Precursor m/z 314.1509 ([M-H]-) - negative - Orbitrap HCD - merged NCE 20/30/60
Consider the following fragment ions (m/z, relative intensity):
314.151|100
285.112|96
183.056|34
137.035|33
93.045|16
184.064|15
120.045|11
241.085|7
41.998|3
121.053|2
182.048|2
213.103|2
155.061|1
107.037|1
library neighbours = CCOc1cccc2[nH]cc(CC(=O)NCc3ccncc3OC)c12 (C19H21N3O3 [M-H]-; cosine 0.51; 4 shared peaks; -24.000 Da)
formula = C17H21N3O3
fragments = 285.112 C15H15N3O3-, 184.064 C11H8N2O-, 183.056 C11H7N2O-, 120.045 C7H6NO-, 93.045 C5H5N2-
diagnostic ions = 41.998 = cyanate
rdbe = 9
groups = amide, alcohol, aniline nitrogen, benzene ring, pyridine
smiles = CCOc1ccc(Nc2ncccc2C(=O)NCC(C)O)cc1
